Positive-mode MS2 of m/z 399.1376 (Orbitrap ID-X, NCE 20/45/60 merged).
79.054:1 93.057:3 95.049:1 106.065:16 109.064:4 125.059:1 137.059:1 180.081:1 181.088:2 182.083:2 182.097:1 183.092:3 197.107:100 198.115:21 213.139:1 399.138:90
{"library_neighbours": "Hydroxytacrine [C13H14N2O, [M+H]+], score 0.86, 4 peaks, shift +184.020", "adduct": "[M+H]+", "formula": "C21H22N2O4S", "smiles": "COc1ccc(OC)c(S(=O)(=O)Nc2cccc(CCc3ccccn3)c2)c1", "name": "2,5-dimethoxy-N-[3-(2-pyridin-2-ylethyl)phenyl]benzenesulfonamide"}
